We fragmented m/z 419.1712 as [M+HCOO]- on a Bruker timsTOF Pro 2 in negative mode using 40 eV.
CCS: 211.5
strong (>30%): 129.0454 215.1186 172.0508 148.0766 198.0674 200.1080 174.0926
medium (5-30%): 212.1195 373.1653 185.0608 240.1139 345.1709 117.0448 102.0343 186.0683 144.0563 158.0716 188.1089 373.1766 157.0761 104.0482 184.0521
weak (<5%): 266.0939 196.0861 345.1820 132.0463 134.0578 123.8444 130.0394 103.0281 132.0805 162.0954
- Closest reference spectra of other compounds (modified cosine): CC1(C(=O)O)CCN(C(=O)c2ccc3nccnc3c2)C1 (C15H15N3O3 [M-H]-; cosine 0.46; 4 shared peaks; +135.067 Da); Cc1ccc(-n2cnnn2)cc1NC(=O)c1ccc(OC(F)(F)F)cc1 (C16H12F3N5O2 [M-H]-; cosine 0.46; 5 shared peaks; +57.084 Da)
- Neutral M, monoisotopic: 374.1743
- Candidate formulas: C12H20F2N10O2 (-2.3 ppm), C22H22N4O2 (-3.4 ppm), C18H18N10 (+3.8 ppm), C22H24F2O3 (+9.7 ppm); 80 CHNOPSFCl formulas within 10 ppm
- Identify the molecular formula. C22H22N4O2
- Can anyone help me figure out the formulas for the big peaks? 215.1186 C13H15N2O-, 198.0674 C11H8N3O-, 172.0508 C9H6N3O-, 148.0766 C9H10NO-, 129.0454 C8H5N2-
- Write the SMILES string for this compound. O=C(NCc1ccccc1)C1CCN(C(=O)c2cnc3ccccc3n2)CC1
